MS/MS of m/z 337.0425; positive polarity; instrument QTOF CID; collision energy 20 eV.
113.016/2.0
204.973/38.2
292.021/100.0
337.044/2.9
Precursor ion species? [M+H]+. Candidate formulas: C11H12ClF2N4O2P (-0.7 ppm), C12H14ClFN2O4S (+1.6 ppm), C10H16ClF3N2OS2 (+2.2 ppm); 120 CHNOPSFCl formulas within 10 ppm. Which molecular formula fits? C12H14ClFN2O4S. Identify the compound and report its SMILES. COc1ccc(Cl)cc1S(=O)(=O)N1CC(F)CC1C(N)=O.
